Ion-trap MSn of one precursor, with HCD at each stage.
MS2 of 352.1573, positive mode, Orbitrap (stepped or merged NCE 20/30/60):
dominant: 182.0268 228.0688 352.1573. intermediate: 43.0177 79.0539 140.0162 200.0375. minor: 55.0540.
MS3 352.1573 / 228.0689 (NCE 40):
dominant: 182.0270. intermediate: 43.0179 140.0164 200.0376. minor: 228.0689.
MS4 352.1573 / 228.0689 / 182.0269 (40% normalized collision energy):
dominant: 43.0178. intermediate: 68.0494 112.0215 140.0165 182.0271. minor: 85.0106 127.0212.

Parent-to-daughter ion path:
C18H26NO4S+, minus C8H12O gives C10H14NO3S+, minus C2H6O gives C8H8NO2S+
{"adduct": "[M+H]+", "formula": "C18H25NO4S", "name": "ethyl 5-acetyl-2-[(3-cyclopentylpropanoyl)amino]-4-methyl-3-thiophenecarboxylate", "smiles": "CCOC(=O)c1c(NC(=O)CCC2CCCC2)sc(C(C)=O)c1C"}
